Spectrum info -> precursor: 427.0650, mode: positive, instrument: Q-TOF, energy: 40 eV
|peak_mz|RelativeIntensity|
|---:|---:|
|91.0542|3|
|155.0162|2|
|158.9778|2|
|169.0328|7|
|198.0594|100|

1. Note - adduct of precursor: [M+H]+
2. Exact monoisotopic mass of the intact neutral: 426.0572
3. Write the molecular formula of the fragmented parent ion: C19H21Cl2N2O3S+
4. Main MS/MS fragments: 198.0594 C9H12NO2S+, 169.0328 C8H9O2S+
5. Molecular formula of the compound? C19H20Cl2N2O3S
6. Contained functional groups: sulfone, urea, benzene ring, aryl chloride
7. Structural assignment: CC(Cc1ccc(Cl)cc1Cl)NC(=O)N1CCS(=O)(=O)c2ccccc2C1
